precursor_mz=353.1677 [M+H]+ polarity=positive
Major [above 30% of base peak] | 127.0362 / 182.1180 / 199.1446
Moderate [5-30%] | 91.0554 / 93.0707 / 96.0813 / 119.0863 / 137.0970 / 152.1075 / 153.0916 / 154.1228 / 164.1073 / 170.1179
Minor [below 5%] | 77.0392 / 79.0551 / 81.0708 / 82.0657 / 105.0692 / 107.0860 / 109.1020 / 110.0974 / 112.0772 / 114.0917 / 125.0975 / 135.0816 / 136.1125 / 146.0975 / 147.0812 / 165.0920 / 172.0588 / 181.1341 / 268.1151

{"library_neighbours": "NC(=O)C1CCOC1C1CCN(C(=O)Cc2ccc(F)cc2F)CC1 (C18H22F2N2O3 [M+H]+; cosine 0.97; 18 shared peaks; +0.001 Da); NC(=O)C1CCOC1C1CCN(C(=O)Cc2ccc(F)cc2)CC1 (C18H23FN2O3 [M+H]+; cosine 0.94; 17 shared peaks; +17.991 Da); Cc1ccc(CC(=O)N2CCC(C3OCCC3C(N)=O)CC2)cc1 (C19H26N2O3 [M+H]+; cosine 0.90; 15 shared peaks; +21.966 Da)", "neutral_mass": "352.1598", "candidate_formulas": "C18H22F2N2O3 (+1.6 ppm), C15H26ClF5O (+3.4 ppm), C14H29N2O4PS (+5.3 ppm), C13H21ClN10 (-9.9 ppm); 59 CHNOPSFCl formulas within 10 ppm", "formula": "C18H22F2N2O3", "precursor_ion": "C18H23F2N2O3+", "fragments": "199.1446 C10H19N2O2+, 182.1180 C10H16NO2+, 170.1179 C9H16NO2+, 164.1073 C10H14NO+, 154.1228 C9H16NO+, 152.1075 C9H14NO+, 127.0362 C7H5F2+, 96.0813 C6H10N+", "rdbe": "8", "smiles": "NC(=O)C1CCOC1C1CCN(C(=O)Cc2cccc(F)c2F)CC1", "instrument": "Bruker timsTOF Pro 2", "collision_energy": "40 eV", "ccs": "179.2"}
